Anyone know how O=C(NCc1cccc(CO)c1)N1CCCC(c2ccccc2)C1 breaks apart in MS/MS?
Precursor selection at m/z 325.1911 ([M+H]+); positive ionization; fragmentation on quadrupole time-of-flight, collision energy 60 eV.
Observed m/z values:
m/e | 70.067 | 77.040 | 79.055 | 91.055 | 103.055 | 105.071 | 115.055 | 117.058 | 117.070 | 121.065 | 128.063 | 129.069 | 130.066 | 130.077 | 132.081 | 146.061 | 160.112 | 165.070 | 170.098 | 178.079
I | 0.04 | 0.36 | 0.05 | 1.00 | 0.12 | 0.12 | 0.20 | 0.05 | 0.26 | 0.30 | 0.09 | 0.05 | 0.05 | 0.03 | 0.04 | 0.07 | 0.04 | 0.09 | 0.05 | 0.14
ann | C4H8N+ | C6H5+ | C6H7+ | C7H7+ | C8H7+ | C8H9+ | C9H7+ | C8H7N+ | C9H9+ | C8H9O+ | C10H8+ | C10H9+ | C9H8N+ | C10H10+ | C9H10N+ | C9H8NO+ | C11H14N+ | - | C12H12N+ | -
